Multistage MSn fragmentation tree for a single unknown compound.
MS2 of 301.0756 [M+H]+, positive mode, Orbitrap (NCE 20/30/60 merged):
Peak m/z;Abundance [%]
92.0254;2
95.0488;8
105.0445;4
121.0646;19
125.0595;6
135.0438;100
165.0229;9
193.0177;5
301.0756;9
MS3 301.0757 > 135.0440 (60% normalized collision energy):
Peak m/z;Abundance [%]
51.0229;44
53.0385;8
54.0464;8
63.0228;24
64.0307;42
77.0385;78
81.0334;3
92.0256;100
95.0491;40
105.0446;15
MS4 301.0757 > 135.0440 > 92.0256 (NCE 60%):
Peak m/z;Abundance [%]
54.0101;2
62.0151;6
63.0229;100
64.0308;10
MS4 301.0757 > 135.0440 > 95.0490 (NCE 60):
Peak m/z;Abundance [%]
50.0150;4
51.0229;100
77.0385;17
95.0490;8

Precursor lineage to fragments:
C14H13N4O2S+ -(C6H6N4S)-> C8H7O2+ -(C2H3O)-> C6H4O+
C14H13N4O2S+ -(C6H6N4S)-> C8H7O2+ -(C2O)-> C6H7O+
- What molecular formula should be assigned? C14H12N4O2S
- Structural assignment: COc1ccc(C(=O)CSc2ncnc3nc[nH]c23)cc1
